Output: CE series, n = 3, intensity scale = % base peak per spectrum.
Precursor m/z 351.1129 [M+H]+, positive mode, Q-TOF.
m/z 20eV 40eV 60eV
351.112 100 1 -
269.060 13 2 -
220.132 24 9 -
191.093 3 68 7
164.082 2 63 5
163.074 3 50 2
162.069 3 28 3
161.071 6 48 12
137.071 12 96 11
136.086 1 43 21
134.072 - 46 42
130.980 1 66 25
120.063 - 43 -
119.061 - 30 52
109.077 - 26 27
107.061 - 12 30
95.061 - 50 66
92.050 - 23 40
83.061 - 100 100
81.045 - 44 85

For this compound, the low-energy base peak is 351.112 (C15H19N4O4S+) and the high-energy base peak is 83.061 (C4H7N2+).
Based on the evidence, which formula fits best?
C15H18N4O4S
Which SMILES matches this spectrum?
Cn1nccc1C1C(NS(=O)(=O)c2ccco2)CC(=O)N1C1CC1
